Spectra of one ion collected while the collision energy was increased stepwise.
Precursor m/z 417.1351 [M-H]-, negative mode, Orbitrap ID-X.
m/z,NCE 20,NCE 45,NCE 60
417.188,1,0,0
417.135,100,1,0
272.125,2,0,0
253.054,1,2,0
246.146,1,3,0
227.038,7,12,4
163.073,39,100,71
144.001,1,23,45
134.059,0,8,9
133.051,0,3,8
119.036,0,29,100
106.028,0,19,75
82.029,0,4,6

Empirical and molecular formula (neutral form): C18H20ClFN8O. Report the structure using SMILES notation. CCn1nnc2c(N3CCN(CC(=O)Nc4ccc(F)c(Cl)c4)CC3)ncnc21.
